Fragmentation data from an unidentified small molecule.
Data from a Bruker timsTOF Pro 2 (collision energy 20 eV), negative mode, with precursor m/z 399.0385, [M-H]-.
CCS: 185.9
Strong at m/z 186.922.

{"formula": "C16H21BrN2O3S", "smiles": "O=C(C(C)NC(=O)CCSc1ccccc1Br)N1CCOCC1"}
